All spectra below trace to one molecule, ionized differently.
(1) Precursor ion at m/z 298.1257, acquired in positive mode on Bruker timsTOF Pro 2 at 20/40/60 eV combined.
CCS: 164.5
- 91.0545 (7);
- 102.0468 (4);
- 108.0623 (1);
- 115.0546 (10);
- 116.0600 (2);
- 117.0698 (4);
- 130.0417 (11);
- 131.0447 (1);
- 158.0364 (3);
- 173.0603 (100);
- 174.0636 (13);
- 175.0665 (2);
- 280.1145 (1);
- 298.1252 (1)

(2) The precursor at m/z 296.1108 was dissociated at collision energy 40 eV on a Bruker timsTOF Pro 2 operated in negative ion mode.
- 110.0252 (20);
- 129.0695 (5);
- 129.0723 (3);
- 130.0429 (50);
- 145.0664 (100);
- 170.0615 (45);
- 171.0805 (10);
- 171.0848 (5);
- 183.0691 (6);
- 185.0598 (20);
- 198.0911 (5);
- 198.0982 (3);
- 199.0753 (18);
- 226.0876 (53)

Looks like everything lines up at 297.1184 from 298.1257 as [M+H]+; 297.1181 from 296.1108 as [M-H]- neutral.
Identify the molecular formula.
C15H17F2NO3
Formula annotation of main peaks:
from the [M+H]+ precursor, 130.0417 C9H6O+, 117.0698 C9H9+, 115.0546 C9H7+, 102.0468 C8H6+, 91.0545 C7H7+
Give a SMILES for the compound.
CCc1ccc2occ(C(=O)NC(CCO)C(F)F)c2c1
Name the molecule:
N-(1,1-difluoro-4-hydroxybutan-2-yl)-5-ethyl-1-benzofuran-3-carboxamide
